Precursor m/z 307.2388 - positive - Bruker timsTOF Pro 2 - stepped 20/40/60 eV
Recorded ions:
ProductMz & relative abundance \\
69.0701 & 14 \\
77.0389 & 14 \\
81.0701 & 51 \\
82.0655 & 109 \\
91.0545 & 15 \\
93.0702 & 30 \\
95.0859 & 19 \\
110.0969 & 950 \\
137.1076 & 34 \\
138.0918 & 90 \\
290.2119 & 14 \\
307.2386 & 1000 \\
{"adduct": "[M+H]+", "formula": "C18H30N2O2", "smiles": "O=C(NC1CCC2(CCOCC2)CC1)C12CCCC1NCC2"}
